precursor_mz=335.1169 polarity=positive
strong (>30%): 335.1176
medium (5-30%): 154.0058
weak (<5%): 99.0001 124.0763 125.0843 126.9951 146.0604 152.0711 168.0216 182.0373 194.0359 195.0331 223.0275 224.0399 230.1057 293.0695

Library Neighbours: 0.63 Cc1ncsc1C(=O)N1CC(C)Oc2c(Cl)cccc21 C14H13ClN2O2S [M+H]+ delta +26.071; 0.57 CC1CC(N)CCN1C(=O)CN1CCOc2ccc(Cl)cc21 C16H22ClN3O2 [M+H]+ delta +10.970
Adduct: [M+H]+
Formula: C17H19ClN2O3
Fragments: 293.0695 C14H14ClN2O3+; 182.0373 C9H9ClNO+; 154.0058 C7H5ClNO+; 152.0711 C8H10NO2+
Smiles: o1c(C(C)C)nc(C)c1C(=O)N1CC(C)Oc2c(Cl)cccc21
Instrument: Bruker timsTOF Pro 2
Collision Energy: stepped 20/40/60 eV
